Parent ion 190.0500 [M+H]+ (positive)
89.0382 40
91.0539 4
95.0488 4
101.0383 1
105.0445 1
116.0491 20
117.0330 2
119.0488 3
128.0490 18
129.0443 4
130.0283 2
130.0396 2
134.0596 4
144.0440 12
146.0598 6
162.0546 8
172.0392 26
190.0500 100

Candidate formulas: C10H7NO3 (+0.7 ppm), C8H9F2NS (+1.8 ppm), C5H10F3NOS (-4.2 ppm)
Molecular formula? C10H7NO3
Determine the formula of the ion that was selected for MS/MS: C10H8NO3+
Which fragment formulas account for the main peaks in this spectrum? 172.0392 C10H6NO2+, 162.0546 C9H8NO2+, 144.0440 C9H6NO+, 128.0490 C9H6N+, 116.0491 C8H6N+
What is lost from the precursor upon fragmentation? H2O (water) to 172.0392; CO (carbon monoxide) to 162.0546; CH2O2 (formic acid (or H2O + CO)) to 144.0440
Assigned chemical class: Organoheterocyclic compounds > Isoquinolines and derivatives
Substructures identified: carboxylic acid, benzene ring, pyridine
Output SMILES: O=C(O)c1c[nH]c(=O)c2ccccc12
Instrument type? Orbitrap ID-X
Which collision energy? merged NCE 20/45/60
